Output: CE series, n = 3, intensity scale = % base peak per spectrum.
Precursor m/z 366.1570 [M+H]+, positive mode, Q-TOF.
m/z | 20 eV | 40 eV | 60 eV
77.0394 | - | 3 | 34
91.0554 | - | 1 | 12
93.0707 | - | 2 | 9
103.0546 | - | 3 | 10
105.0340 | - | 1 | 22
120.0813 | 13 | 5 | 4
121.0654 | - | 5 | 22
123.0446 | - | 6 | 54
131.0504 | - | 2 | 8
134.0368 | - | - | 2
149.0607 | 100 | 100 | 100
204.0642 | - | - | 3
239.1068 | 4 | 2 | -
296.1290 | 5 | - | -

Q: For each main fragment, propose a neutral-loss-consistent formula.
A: 149.0607 C9H9O2+, 123.0446 C7H7O2+, 121.0654 C8H9O+, 120.0813 C8H10N+, 105.0340 C7H5O+, 91.0554 C7H7+, 77.0394 C6H5+
Q: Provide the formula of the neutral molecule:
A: C19H19N5O3
Q: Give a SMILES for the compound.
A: O=C(NCc1ccc2c(c1)OCCO2)C(Cc1ccccc1)n1cnnn1
Q: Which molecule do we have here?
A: N-[(2,3-dihydro-1,4-benzodioxin-6-yl)methyl]-3-phenyl-2-(1H-1,2,3,4-tetrazol-1-yl)propanamide
